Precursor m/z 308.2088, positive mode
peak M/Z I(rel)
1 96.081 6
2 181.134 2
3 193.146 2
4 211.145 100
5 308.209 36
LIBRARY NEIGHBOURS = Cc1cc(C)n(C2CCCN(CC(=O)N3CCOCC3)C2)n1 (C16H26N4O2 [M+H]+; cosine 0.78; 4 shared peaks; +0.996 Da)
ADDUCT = [M+H]+
CANDIDATE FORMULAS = C12H26FN5O3 (-1.4 ppm), C15H25N5O2 (+2.3 ppm), C13H30N3O3P (-3.1 ppm), C10H26ClN9 (+5.1 ppm), C12H29N5O2S (-8.7 ppm); 9 CHNOPSFCl formulas within 10 ppm
FORMULA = C15H25N5O2
SMILES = C1CCN(CC(=O)N2CCOCC2)CC1n1nc(C)nc1C
INSTRUMENT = Bruker timsTOF Pro 2
COLLISION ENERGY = 20 eV
CCS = 174.4
